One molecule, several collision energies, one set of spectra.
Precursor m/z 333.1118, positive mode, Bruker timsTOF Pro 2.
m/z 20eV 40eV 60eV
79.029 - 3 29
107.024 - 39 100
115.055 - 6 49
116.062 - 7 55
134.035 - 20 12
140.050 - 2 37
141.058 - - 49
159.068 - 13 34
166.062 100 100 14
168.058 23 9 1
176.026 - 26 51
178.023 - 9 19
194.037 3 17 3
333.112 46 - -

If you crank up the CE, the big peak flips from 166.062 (C7H8N3O2+) to 107.024 (C5H3N2O+).
ADDUCT: [M+H]+
FORMULA: C16H17ClN4O2
SMILES: COCc1cc(NC(=O)N2CCc3cc(Cl)ccc3C2)ncn1
NAME: 6-chloro-N-[6-(methoxymethyl)pyrimidin-4-yl]-1,2,3,4-tetrahydroisoquinoline-2-carboxamide
